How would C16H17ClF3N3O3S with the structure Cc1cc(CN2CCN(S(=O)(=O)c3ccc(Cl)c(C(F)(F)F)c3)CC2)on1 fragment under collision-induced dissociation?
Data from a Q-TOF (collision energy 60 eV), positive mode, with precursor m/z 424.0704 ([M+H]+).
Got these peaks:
strong (>30%): 83.0604 [C4H7N2+] 85.0765 [C4H9N2+] 96.0447 [C5H6NO+] 97.0763 [C5H9N2+] 139.0870 [C7H11N2O+] 341.0339 [C12H13ClF3N2O2S+]
medium (5-30%): 98.0602 [C5H8NO+] 178.9875 [C7H3ClF3+]
Collision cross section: 196.1
